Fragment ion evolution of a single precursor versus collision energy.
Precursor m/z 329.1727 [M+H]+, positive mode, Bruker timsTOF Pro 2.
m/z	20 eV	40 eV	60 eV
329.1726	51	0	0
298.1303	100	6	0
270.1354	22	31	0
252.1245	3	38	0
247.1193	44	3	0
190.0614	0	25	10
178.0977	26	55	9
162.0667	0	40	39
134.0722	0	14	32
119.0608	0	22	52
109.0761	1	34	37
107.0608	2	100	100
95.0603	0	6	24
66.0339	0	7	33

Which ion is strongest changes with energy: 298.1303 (C15H16N5O2+) at the low end, 107.0608 (C6H7N2+) at the high end.
fragments	298.1303 C15H16N5O2+; 270.1354 C14H16N5O+; 252.1245 C14H14N5+; 247.1193 C12H15N4O2+; 190.0614 C9H8N3O2+; 178.0977 C9H12N3O+; 162.0667 C8H8N3O+; 134.0722 C7H8N3+
formula	C16H20N6O2
smiles	Cc1cc(C(=O)NC2CC(=O)N(C)C2c2ccnn2C)nc(C)n1
name	2,6-dimethyl-N-[(2R,3R)-1-methyl-2-(1-methyl-1H-pyrazol-5-yl)-5-oxopyrrolidin-3-yl]pyrimidine-4-carboxamide
